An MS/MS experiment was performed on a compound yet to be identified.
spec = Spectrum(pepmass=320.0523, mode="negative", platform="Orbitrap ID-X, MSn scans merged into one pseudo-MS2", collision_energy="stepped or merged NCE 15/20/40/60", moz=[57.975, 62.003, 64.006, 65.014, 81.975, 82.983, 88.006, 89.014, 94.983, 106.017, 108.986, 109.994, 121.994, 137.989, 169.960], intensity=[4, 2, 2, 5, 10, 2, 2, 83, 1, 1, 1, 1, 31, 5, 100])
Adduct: [M-H]-
Neutral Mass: 321.0606
Fragments: 169.960 C5H2N2OS2-, 121.994 C5H2N2S-
Formula: C14H15N3O2S2
Smiles: COc1c(C)cnc(C[S+]([O-])c2nc3sccc3[nH]2)c1C
